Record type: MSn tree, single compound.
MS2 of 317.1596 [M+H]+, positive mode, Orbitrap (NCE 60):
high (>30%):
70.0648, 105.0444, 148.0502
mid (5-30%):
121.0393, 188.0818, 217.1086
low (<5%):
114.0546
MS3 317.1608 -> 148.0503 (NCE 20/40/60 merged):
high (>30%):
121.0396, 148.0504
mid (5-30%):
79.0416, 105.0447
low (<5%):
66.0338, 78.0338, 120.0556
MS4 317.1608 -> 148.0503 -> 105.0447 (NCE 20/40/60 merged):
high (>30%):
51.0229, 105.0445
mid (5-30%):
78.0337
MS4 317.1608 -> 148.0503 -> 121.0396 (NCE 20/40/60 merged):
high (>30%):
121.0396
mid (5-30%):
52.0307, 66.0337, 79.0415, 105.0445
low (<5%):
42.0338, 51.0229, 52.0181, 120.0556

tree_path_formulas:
C16H21N4O3+ -(C9H15NO2)-> C7H6N3O+ -(CHNO)-> C6H5N2+
C16H21N4O3+ -(C9H15NO2)-> C7H6N3O+ -(CHN)-> C6H5N2O+
1. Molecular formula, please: C16H20N4O3
2. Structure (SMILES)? CC(C)(C)OC(=O)N1CCCC1c1nc(-c2ccncc2)no1
